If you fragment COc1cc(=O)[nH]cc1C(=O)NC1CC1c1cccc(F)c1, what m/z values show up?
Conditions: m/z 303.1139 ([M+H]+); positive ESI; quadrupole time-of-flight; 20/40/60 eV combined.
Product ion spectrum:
HIGH (> 30 %): 303.1151; 152.0352
MID (5–30 %): 109.0454; 115.0547; 108.0452; 133.0455; 124.0395; 137.0346
